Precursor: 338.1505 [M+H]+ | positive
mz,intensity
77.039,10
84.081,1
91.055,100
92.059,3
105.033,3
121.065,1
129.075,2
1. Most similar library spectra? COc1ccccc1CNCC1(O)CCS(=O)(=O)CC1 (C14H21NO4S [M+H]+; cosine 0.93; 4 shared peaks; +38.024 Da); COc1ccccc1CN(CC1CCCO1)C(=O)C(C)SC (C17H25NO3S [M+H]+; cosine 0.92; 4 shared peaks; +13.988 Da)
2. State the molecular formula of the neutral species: C19H19N3O3
3. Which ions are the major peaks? 91.055 C7H7+; 77.039 C6H5+
4. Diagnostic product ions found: 91.055 = benzyl/tropylium, 77.039 = phenyl
5. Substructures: methoxy; urea; benzene ring
6. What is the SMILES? COc1ccccc1CNC(=O)NCc1cc(-c2ccccc2)on1
7. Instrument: Bruker timsTOF Pro 2
8. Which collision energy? 60 eV
9. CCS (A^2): 261.1
